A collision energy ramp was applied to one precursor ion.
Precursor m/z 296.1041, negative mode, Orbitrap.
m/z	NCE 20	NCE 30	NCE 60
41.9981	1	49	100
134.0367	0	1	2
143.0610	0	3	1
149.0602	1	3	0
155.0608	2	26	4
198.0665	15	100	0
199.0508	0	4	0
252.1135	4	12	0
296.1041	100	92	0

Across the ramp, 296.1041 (C16H14N3O3-) is the base peak at the low end and 41.9981 (CNO-) at the high end.
ADDUCT	[M-H]-
FORMULA	C16H15N3O3
SMILES	O=C(NCC1(C(=O)O)CC1)c1ccc(-c2ccccn2)nc1
